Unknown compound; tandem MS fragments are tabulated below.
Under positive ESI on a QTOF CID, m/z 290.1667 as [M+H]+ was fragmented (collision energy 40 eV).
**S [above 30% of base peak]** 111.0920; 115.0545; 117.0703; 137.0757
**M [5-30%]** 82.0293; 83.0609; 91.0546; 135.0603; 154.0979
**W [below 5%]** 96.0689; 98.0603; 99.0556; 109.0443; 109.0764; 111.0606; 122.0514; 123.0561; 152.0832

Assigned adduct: [M+H]+. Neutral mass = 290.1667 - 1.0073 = 289.1594 Da.
Tolerance 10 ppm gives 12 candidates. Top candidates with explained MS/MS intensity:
C16H20FN3O +1.3 ppm, 100%
C13H21F2N3O2 -2.6 ppm, 73%
C9H17F2N9 +6.7 ppm, 74%
A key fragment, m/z 123.0561, matches C6H7N2O+ derived from C16H20FN3O and has no counterpart in C9H17F2N9.
In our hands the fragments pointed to C16H20FN3O: +1.3 ppm, RDBE 8.
Interpretation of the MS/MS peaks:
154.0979 C7H12N3O+, loss of C9H9F
137.0757 C9H10F+, loss of C7H11N3O
135.0603 C9H8F+, loss of C7H13N3O
117.0703 C9H9+, loss of C7H12FN3O
115.0545 C9H7+, loss of C7H14FN3O
111.0920 C6H11N2+, loss of C10H10FNO
109.0443 C7H6F+, loss of C9H15N3O; fluorobenzyl
91.0546 C7H7+, loss of C9H14FN3O; benzyl/tropylium
83.0609 C4H7N2+, loss of C12H14FNO
Suggested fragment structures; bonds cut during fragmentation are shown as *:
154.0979 *NC(=O)c1cn(C)nc1CC
137.0757 *C(C)c1ccc(F)c(C)c1
135.0603 *C(C)c1ccc(F)c(C)c1
117.0703 *c1ccc(C(*)C)cc1C
It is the C16H20FN3O compound drawn as CCc1nn(C)cc1C(=O)NC(C)c1ccc(F)c(C)c1.
